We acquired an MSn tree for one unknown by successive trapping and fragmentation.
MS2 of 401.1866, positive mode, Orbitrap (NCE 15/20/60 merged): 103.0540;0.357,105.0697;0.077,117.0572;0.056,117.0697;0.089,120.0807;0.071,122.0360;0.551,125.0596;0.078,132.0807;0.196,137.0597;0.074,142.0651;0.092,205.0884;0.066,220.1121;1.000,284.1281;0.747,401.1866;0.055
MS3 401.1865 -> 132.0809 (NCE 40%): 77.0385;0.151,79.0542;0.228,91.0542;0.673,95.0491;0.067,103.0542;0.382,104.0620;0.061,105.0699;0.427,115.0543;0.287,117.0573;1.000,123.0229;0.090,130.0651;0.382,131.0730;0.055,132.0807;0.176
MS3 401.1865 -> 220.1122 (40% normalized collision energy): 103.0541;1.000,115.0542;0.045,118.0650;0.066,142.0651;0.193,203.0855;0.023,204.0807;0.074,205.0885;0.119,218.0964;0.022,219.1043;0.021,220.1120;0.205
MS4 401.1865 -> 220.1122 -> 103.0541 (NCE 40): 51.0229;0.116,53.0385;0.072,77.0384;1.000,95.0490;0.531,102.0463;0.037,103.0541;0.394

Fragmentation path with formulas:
C25H25N2O3+ -(C16H15NO3)-> C9H10N+
C25H25N2O3+ -(C9H11NO3)-> C16H14N+ -(C8H7N)-> C8H7+
1. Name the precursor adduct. [M+H]+
2. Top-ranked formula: C25H24N2O3
3. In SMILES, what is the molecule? COc1ccccc1OCC(=O)NCC(c1ccccc1)c1c[nH]c2ccccc12
